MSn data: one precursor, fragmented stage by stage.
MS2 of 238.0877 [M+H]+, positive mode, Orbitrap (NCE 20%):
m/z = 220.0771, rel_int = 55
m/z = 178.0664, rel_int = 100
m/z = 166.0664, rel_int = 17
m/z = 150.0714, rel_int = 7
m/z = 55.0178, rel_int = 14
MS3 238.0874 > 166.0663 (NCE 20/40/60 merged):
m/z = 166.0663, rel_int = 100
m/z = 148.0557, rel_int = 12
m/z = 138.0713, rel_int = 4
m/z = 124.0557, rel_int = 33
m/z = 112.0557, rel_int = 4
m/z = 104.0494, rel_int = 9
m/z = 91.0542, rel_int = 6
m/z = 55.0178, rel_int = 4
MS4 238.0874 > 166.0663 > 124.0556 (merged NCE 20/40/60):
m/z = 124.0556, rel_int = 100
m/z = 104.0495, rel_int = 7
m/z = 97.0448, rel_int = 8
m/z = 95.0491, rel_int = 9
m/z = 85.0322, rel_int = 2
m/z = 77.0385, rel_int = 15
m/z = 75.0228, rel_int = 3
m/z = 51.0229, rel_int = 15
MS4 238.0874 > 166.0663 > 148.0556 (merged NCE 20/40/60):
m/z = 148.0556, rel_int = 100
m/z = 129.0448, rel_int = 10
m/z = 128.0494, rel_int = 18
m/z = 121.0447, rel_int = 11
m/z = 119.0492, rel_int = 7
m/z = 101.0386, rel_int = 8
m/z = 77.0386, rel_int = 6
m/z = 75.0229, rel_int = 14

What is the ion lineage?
C12H13FNO3+ -(C3H4O2)-> C9H9FNO+ -(C2H2O)-> C7H7FN+
C12H13FNO3+ -(C3H4O2)-> C9H9FNO+ -(H2O)-> C9H7FN+
1. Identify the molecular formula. C12H12FNO3
2. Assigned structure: O=C(O)CCN1C(=O)CCc2cc(F)ccc21
